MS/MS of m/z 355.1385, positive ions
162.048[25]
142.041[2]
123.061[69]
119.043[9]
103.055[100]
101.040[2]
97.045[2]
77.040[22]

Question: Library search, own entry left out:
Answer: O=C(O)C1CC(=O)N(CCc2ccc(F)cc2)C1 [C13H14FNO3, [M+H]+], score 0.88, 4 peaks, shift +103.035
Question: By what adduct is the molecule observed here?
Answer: [M+H]+
Question: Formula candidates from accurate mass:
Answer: C17H21F2N2O2P (+1.0 ppm), C16H17F3N4O2 (+2.4 ppm), C18H26O3S2 (-3.1 ppm), C15H21F3O6 (+6.2 ppm), C14H25F2N2O2PS (-8.5 ppm); 81 CHNOPSFCl formulas within 10 ppm
Question: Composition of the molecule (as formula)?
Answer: C16H17F3N4O2
Question: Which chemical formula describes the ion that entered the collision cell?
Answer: C16H18F3N4O2+
Question: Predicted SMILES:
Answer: C(C)(C(=O)N1CCn2c(nn(CC(F)F)c2=O)C1)c1cccc(F)c1
Question: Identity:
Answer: 2-(2,2-difluoroethyl)-7-[2-(3-fluorophenyl)propanoyl]-2H,3H,5H,6H,7H,8H-[1,2,4]triazolo[4,3-a]pyrazin-3-one
Question: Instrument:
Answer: Bruker timsTOF Pro 2
Question: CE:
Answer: 60 eV
Question: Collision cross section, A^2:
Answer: 170.0
